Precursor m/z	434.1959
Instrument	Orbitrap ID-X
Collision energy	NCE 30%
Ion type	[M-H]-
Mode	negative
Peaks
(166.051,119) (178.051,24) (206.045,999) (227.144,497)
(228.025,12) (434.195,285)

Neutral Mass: 435.2046
Formula: C26H29NO5
Smiles: COC(=O)c1ccc(O)c(NC(=O)COc2ccc(C34CC5CC(CC(C5)C3)C4)cc2)c1
